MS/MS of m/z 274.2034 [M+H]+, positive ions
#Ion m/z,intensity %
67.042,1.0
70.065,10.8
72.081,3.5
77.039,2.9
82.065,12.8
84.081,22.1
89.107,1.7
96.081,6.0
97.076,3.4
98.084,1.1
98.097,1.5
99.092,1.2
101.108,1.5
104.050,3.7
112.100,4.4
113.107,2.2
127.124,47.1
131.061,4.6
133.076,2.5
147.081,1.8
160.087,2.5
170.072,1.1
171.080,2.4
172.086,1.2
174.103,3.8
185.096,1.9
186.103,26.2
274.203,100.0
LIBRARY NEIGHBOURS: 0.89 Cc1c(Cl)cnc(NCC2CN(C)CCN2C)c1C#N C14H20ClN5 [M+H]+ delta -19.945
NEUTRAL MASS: 273.1953
FORMULA: C15H23N5
GROUPS: tertiary amine, nitrile, pyridine, piperazine
SMILES: c1c(C)nc(NCC2CN(C)CCN2C)c(C#N)c1C
NAME: 2-{[(1,4-dimethylpiperazin-2-yl)methyl]amino}-4,6-dimethylpyridine-3-carbonitrile
INSTRUMENT: Bruker timsTOF Pro 2
COLLISION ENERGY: stepped 20/40/60 eV
CCS: 165.7
